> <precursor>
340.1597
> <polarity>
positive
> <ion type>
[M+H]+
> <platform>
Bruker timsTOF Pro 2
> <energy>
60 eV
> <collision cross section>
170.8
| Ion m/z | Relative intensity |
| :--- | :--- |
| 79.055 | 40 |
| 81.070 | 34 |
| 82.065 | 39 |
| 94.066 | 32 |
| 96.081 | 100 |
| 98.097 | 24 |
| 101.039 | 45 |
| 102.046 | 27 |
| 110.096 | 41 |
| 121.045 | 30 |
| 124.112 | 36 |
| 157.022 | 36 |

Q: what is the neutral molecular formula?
C17H23ClFN3O
Elucidated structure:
CN1CCC2(CCN(C(=O)NCCc3ccc(F)cc3Cl)C2)C1
Annotated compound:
N-[2-(2-chloro-4-fluorophenyl)ethyl]-7-methyl-2,7-diazaspiro[4.4]nonane-2-carboxamide
